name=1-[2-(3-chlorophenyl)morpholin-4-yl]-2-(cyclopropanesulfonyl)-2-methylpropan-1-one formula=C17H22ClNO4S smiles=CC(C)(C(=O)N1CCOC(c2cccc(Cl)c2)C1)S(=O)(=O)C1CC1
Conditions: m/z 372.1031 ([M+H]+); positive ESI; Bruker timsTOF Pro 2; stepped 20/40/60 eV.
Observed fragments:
over 30%	89.006 [C3H5OS+], 267.103, 372.104 [C17H23ClNO4S+]
5 to 30%	114.092 [C6H12NO+], 138.024, 154.042 [C8H9ClN+], 180.058 [C10H11ClN+], 208.053 [C11H11ClNO+], 223.077, 238.100 [C13H17ClNO+], 249.092, 266.095 [C14H17ClNO2+]
Ion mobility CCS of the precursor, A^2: 184.6
